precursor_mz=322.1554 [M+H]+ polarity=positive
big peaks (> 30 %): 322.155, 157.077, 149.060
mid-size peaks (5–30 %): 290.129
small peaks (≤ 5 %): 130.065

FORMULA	C19H19N3O2
FRAGMENTS	290.129 C18H16N3O+; 157.077 C10H9N2+; 149.060 C9H9O2+
GROUPS	amide, methoxy, benzene ring, pyrazole
SMILES	COCc1cccc(C(=O)NCc2ccccc2-n2cccn2)c1
INSTRUMENT	Bruker timsTOF Pro 2
COLLISION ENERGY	20 eV
CCS	179.7
